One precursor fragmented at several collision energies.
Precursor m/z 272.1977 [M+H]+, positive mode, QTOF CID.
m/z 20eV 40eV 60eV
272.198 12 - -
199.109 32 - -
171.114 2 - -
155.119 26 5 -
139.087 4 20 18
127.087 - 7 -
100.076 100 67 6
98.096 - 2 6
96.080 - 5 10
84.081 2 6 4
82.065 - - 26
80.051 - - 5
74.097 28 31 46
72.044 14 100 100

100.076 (C5H10NO+) rules the low-energy spectrum, and 72.044 (C3H6NO+) rules the high-energy one.
Fragments	199.109 C9H15N2O3+; 155.119 C8H15N2O+; 139.087 C7H11N2O+; 100.076 C5H10NO+; 82.065 C5H8N+; 74.097 C4H12N+; 72.044 C3H6NO+
Formula	C13H25N3O3
Smiles	CCN(CC)C(=O)NC1CCN(C(=O)COC)CC1
